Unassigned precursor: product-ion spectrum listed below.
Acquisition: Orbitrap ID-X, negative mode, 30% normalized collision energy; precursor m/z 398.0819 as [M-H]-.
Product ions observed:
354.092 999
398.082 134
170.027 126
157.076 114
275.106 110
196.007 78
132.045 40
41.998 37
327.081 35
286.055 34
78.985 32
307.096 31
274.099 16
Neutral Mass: 399.0889
Precursor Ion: C19H16N3O5S-
Fragments: 354.092 C18H16N3O3S-; 170.027 C7H8NO2S-; 157.076 C10H9N2-
Neutral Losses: CO2 (carbon dioxide) to 354.092
Diagnostic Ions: 41.998 = cyanate
Formula: C19H17N3O5S
Rdbe: 13
Groups: carboxylic acid; amide; benzene ring; pyrazole
Smiles: c1cc(Cn2cccn2)ccc1C(=O)Nc1cc(C(=O)O)cc(S(C)(=O)=O)c1
Name: 3-methanesulfonyl-5-{4-[(1H-pyrazol-1-yl)methyl]benzamido}benzoic acid
